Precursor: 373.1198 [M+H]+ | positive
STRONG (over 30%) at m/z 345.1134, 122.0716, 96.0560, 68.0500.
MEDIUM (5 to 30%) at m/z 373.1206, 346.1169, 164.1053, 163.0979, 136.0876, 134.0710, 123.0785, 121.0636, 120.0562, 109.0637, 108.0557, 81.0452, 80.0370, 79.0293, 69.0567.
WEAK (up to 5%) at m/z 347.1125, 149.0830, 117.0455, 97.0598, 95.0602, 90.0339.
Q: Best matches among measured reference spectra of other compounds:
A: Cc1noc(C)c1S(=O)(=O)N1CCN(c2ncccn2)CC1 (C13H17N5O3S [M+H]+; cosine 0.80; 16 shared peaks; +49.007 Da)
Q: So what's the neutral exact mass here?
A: 372.1117
Q: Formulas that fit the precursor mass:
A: C15H16N8O2S (+2.2 ppm), C18H22ClFO5 (-3.9 ppm), C11H22ClFN6O3S (-5.8 ppm), C17H16F4N2O3 (+7.6 ppm), C21H19F2O2P (+9.3 ppm); 134 CHNOPSFCl formulas within 10 ppm
Q: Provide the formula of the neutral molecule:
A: C15H16N8O2S
Q: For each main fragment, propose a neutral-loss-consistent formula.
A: 163.0979 C8H11N4+; 122.0716 C6H8N3+; 120.0562 C6H6N3+; 96.0560 C4H6N3+; 68.0500 C4H6N+
Q: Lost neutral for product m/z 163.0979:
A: C7H6N4O2S
Q: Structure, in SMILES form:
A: O=S(=O)(c1cccc(-n2cnnn2)c1)N1CCN(c2cnccn2)CC1
Q: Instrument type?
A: Bruker timsTOF Pro 2
Q: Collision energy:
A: 20/40/60 eV combined
Q: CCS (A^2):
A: 179.3
